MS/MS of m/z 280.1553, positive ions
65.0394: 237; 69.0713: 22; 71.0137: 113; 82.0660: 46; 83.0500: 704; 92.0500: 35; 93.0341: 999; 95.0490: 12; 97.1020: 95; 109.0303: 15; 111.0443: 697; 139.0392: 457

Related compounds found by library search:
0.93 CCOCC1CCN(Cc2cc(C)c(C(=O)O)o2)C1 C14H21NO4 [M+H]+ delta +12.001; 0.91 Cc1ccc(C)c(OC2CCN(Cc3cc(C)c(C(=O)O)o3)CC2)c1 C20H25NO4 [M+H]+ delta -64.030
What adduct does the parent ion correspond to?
[M+H]+
Which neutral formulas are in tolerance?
C12H22FNO5 (-0.6 ppm), C15H21NO4 (+3.5 ppm), C13H18FN5O (-5.4 ppm), C9H22N5O3P (+7.2 ppm), C15H22ClN3 (-7.9 ppm); 15 CHNOPSFCl formulas within 10 ppm
Proposed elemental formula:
C15H21NO4
Structure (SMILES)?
Cc1cc(CNC(=O)C2CCCC2(C)C)oc1C(=O)O
MS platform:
Bruker timsTOF Pro 2
CE:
60 eV
